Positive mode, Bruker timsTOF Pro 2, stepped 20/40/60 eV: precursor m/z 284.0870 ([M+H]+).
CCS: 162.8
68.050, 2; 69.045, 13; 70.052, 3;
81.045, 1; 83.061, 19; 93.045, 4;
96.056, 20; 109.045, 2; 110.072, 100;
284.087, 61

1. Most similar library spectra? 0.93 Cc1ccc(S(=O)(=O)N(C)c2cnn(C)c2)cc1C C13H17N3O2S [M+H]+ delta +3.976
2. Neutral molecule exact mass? 283.0791
3. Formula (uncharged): C12H14FN3O2S
4. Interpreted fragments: 110.072 C5H8N3+, 96.056 C4H6N3+, 93.045 C5H5N2+, 83.061 C4H7N2+, 69.045 C3H5N2+
5. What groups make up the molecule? sulfonamide; benzene ring; pyrazole; aryl fluoride
6. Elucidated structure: Cc1ccc(F)cc1S(=O)(=O)N(C)c1cnn(C)c1
